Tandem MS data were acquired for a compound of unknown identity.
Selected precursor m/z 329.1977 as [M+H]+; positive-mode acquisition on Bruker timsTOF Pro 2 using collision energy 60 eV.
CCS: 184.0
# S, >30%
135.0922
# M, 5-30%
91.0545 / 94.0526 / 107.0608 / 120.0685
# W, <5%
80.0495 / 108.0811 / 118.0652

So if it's [M+H]+, the molecule itself is 329.1977 - 1.0073 = 328.1904 Da.
Of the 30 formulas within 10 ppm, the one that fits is C18H24N4O2 (+1.5 ppm, RDBE 9).
MS2 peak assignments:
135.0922 C8H11N2+, loss of C10H14N2O2
120.0685 C7H8N2+, loss of C11H17N2O2
107.0608 C6H7N2+, loss of C12H18N2O2
94.0526 C5H6N2+, loss of C13H19N2O2
91.0545 C7H7+, loss of C11H18N4O2; benzyl/tropylium
Structural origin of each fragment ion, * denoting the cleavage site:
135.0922 *Cc1cn2c(n1)CCCC2
120.0685 *c1cn2c(n1)CCCC2
91.0545 *Cc1ccccc1*
Everything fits 1-[(2-ethoxyphenyl)methyl]-3-({5H,6H,7H,8H-imidazo[1,2-a]pyridin-2-yl}methyl)urea, C18H24N4O2, SMILES CCOc1ccccc1CNC(=O)NCc1cn2c(n1)CCCC2.
